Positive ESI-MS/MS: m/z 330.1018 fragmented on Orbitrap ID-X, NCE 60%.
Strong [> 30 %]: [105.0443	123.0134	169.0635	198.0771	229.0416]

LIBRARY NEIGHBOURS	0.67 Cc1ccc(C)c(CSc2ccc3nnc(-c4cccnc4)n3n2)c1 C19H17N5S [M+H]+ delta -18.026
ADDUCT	[M+H]+
NEUTRAL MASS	329.0946
CANDIDATE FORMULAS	C15H15N5O2S (-0.4 ppm), C13H17FN3O4P (+1.4 ppm), C10H18F2N3O5P (-2.1 ppm); 31 CHNOPSFCl formulas within 5 ppm
FORMULA	C15H15N5O2S
SMILES	CCOC(=O)C(C)Sc1ccc2nnc(-c3cccnc3)n2n1
